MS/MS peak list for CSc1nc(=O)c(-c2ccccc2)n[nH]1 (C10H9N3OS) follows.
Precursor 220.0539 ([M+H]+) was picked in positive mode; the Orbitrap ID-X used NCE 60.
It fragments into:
Ion m/z,norm. int.
104.0493,1000
95.0490,305
74.0056,202
177.0359,144
118.0525,110
43.0290,99
62.0057,97
46.9949,88
119.0604,63
89.0166,57
105.0446,56
77.0384,55
73.9931,52
92.0493,29
44.9792,27
103.0416,25
91.0415,21
